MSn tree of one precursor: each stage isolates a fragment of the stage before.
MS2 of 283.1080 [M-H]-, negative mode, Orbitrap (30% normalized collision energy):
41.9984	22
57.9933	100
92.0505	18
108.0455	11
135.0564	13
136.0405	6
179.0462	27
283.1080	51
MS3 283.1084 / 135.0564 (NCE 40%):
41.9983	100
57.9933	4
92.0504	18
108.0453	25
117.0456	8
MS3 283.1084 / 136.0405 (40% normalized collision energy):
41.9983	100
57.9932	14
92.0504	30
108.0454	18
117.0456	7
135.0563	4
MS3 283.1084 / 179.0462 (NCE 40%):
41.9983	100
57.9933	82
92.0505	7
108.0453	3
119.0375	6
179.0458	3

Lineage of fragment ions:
C16H15N2O3-, minus C9H8O2 gives C7H7N2O-
C16H15N2O3-, minus C9H9NO gives C7H6NO2-
C16H15N2O3-, minus C8H8 gives C8H7N2O3-
Question: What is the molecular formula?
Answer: C16H16N2O3
Question: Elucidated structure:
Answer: O=C(NO)c1cccc(C(=O)NCCc2ccccc2)c1
